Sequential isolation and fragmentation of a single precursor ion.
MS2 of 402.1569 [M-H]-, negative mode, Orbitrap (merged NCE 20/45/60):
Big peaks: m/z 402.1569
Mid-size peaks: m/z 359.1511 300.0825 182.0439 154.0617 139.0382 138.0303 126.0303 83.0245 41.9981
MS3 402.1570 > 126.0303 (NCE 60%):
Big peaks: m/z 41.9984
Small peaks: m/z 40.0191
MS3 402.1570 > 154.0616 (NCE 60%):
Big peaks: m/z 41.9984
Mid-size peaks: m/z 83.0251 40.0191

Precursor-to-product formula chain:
C22H20N5O3- -(C18H16N2O)-> C4H4N3O2-
C22H20N5O3- -(C16H12N2O)-> C6H8N3O2-
Candidate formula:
C22H21N5O3
Any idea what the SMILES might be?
Nc1c(C(=O)N2CCN(C3c4ccccc4-c4ccccc43)CC2)[nH]c(=O)[nH]c1=O
